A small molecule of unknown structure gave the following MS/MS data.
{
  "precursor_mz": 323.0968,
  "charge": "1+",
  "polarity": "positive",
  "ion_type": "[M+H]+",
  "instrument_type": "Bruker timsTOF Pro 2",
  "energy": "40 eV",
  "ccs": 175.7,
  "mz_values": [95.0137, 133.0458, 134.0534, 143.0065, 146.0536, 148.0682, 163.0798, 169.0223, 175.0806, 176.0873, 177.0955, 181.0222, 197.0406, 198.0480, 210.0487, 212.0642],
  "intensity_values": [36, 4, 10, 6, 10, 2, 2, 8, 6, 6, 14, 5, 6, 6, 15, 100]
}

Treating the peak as [M+H]+ leaves a neutral of 323.0968 - 1.0073 = 322.0895 Da.
Elemental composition C16H16ClFN2O2 (+3.4 ppm, RDBE 9), picked from 72 formulas within 10 ppm.
Observed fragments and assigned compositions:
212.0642 C11H12ClFN+, loss of C5H5NO2
210.0487 C11H10ClFN+, loss of C5H7NO2
177.0955 C11H12FN+, loss of C5H5ClNO2
169.0223 C9H7ClF+, loss of C7H10N2O2
146.0536 C10H7F+, loss of C6H10ClN2O2
134.0534 C9H7F+, loss of C7H10ClN2O2
95.0137 C5H3O2+, loss of C11H14ClFN2
Assign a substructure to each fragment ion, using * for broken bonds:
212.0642 *C1CCN(C)C1c1ccc(Cl)c(F)c1
210.0487 *C1CCN(C)C1c1ccc(Cl)c(F)c1
177.0955 *c1ccc(C2C(*)CCN2C)cc1F
95.0137 *C(=O)c1ccco1
Record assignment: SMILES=CN1CCC(NC(=O)c2ccco2)C1c1ccc(Cl)c(F)c1; formula=C16H16ClFN2O2
